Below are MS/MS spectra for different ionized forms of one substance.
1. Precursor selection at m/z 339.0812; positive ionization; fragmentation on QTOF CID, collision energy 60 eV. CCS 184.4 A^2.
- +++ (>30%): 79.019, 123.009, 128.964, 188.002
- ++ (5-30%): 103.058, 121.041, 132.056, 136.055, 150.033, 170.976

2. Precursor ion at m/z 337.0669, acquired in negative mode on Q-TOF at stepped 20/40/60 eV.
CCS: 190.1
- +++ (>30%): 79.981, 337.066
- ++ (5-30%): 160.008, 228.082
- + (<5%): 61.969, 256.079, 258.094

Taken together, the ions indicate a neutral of 338.0739 from 339.0812 as [M+H]+; 338.0742 from 337.0669 as [M-H]-.
1. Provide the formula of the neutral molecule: C15H15FN2O4S
2. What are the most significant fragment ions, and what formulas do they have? from the [M-H]- precursor, 228.082 C14H11FNO-; 160.008 C5H6NO3S-; 79.981 H2NO2S-; 61.969 NOS-
3. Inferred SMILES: Cc1oc(C(=O)Nc2ccc(C3CC3)c(F)c2)cc1S(N)(=O)=O
